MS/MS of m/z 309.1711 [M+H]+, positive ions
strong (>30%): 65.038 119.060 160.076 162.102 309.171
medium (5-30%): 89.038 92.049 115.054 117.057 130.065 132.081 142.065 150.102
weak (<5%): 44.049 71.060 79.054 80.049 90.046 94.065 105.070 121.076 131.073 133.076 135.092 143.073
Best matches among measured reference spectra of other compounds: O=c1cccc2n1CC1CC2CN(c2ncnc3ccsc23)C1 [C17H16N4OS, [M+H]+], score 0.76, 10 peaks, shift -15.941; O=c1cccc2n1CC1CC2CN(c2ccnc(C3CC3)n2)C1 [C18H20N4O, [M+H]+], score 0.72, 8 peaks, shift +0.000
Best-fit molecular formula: C18H20N4O
Interpreted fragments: 162.102 C9H12N3+; 160.076 C10H10NO+; 150.102 C8H12N3+; 132.081 C9H10N+; 119.060 C7H7N2+; 117.057 C8H7N+; 92.049 C6H6N+; 65.038 C5H5+
Hydrogen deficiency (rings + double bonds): 11
Enter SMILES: c12ncnc(N3CC4CC(C3)c3cccc(=O)n3C4)c1CCC2
Instrument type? Orbitrap ID-X, MSn scans merged into one pseudo-MS2
Energy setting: stepped or merged NCE 20/40/60
